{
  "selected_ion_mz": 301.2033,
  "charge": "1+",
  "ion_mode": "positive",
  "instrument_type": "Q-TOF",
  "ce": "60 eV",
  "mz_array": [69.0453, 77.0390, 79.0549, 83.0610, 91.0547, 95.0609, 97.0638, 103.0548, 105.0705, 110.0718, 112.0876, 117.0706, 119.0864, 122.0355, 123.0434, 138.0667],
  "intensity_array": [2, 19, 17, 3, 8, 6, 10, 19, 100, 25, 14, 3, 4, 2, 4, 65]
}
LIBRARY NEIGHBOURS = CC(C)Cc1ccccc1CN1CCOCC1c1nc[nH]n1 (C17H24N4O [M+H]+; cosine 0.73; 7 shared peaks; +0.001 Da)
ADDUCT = [M+H]+
FORMULA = C17H24N4O
FRAGMENTS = 138.0667 C6H8N3O+, 112.0876 C5H10N3+, 110.0718 C5H8N3+, 79.0549 C6H7+, 77.0390 C6H5+
DIAGNOSTIC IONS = 77.0390 = phenyl
SMILES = Cc1ccccc1C(C)(C)CNC(=O)Nc1cc(C)n(C)n1
